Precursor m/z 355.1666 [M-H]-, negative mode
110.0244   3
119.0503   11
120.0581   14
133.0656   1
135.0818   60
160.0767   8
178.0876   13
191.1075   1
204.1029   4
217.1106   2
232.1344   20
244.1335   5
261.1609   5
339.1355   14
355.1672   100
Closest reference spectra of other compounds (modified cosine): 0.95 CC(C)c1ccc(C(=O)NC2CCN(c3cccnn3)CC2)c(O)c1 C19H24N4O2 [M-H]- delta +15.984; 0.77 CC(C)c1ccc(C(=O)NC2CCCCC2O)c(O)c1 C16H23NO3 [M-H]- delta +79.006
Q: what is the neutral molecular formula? C20H24N2O4
Which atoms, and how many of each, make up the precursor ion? C20H23N2O4-
Structure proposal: c1(C(C)C)ccc(C(=O)NC2CCN(C(=O)c3ccco3)CC2)c(O)c1
MS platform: Bruker timsTOF Pro 2
Energy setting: 40 eV
Collision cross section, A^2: 197.3
